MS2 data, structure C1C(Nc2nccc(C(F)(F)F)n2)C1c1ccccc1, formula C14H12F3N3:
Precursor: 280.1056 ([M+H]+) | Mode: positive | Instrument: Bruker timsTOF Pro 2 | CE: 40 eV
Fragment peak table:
Abundant (> 30 %)	91.0549, 115.0549, 117.0705
Less abundant (5–30 %)	117.0265, 129.0265, 144.0373, 147.0167, 156.0374, 164.0437, 176.0437
Low abundance (≤ 5 %)	94.0408, 102.0156, 142.0657, 182.0527, 188.0436, 202.0589, 263.0795, 264.0758
Ion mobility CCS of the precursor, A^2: 161.6
